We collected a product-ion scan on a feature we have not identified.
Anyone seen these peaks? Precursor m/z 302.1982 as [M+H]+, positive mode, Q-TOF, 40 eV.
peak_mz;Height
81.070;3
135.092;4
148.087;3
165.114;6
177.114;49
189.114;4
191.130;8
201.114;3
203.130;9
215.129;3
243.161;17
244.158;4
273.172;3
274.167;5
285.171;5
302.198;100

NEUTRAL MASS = 301.1903
PRECURSOR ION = C16H24N5O+
FRAGMENTS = 243.161 C14H19N4+, 203.130 C11H15N4+, 191.130 C10H15N4+, 177.114 C9H13N4+, 165.114 C8H13N4+
FORMULA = C16H23N5O
RDBE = 8
GROUPS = lactam; aniline nitrogen; piperidine; pyrimidine
SMILES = Nc1nc2c(c(N3CCC4NC(=O)CCC4C3)n1)CCCC2
